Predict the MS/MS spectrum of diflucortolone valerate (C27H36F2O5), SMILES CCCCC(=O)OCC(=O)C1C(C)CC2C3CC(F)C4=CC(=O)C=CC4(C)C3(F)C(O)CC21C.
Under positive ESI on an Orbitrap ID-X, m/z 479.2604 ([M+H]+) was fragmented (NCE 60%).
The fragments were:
HIGH [>30%]: 57.070 121.064. MID [5-30%]: 85.064 91.054 147.080 159.080 171.080. LOW [<5%]: 53.002 93.069 95.049 105.070 107.085 109.064 119.085 131.085 135.080 169.064 185.096 187.075 235.111.
